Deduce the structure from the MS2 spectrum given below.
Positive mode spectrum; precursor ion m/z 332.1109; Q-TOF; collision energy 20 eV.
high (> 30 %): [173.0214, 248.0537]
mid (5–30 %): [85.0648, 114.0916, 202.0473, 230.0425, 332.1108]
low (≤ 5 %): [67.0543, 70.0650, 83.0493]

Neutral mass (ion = [M+H]+): 332.1109 - 1.0073 = 331.1036 Da.
Candidates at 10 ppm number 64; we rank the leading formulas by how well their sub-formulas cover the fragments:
C10H22NO9P +1.2 ppm, 100%
C15H16F3NO4 +1.5 ppm, 100%
C13H13N7O4 +2.2 ppm, 100%
C17H17NO6 -5.9 ppm, 100%
The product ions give C15H16F3NO4 and C13H13N7O4 the same support; formula: C15H16F3NO4 (+1.5 ppm, RDBE 7).
Fragment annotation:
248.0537 C10H9F3NO3+, loss of C5H8O
230.0425 C10H7F3NO2+, loss of C5H10O2
202.0473 C9H7F3NO+, loss of C6H10O3
173.0214 C8H4F3O+, loss of C7H13NO3
114.0916 C6H12NO+, loss of C9H5F3O3
85.0648 C5H9O+, loss of C10H8F3NO3
Portions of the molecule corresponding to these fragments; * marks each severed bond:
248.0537 *N(CC(=O)O)C(=O)c1cccc(C(F)(F)F)c1
230.0425 *C(=O)CN(*)C(=O)c1cccc(C(F)(F)F)c1
202.0473 *CN(*)C(=O)c1cccc(C(F)(F)F)c1
173.0214 *C(=O)c1cccc(C(F)(F)F)c1
Spectrum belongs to 2-[N-(oxan-4-yl)-1-[3-(trifluoromethyl)phenyl]formamido]acetic acid (C15H16F3NO4); structure given as O=C(O)CN(C(=O)c1cccc(C(F)(F)F)c1)C1CCOCC1.
